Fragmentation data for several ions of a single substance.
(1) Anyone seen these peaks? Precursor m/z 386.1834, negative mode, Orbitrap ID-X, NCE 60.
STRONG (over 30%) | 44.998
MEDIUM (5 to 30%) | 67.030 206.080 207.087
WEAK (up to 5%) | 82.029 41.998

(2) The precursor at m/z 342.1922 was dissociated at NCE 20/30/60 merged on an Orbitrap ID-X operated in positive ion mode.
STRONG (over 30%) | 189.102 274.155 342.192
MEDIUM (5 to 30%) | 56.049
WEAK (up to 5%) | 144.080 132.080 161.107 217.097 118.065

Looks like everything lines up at 341.1852 from 386.1834 as [M+HCOO]-; 341.1849 from 342.1922 as [M+H]+ neutral.
{"formula": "C18H23N5O2", "fragments": "from the [M+HCOO]- precursor, 206.080 C9H10N4O2-; 82.029 C4H4NO-; 67.030 C3H3N2-", "smiles": "Cc1ccc(N2CCN(CC(=O)NCCCn3ccnc3)C2=O)cc1"}
